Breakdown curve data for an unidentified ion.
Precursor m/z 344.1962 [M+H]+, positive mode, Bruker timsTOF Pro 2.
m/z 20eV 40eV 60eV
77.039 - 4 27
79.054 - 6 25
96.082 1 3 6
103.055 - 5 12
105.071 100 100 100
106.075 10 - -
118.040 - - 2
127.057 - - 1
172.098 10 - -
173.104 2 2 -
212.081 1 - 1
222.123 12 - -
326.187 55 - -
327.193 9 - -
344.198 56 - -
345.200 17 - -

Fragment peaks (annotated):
326.187 C19H24N3O2+; 172.098 C8H14NO3+; 105.071 C8H9+; 103.055 C8H7+; 79.054 C6H7+; 77.039 C6H5+
Candidate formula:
C19H25N3O3
Please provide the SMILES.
C1(O)CC(Cn2cccn2)CC1NC(=O)COCc1cccc(C)c1
Proper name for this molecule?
rac-N-[(1R,2R)-2-hydroxy-4-[(1H-pyrazol-1-yl)methyl]cyclopentyl]-2-[(3-methylphenyl)methoxy]acetamide
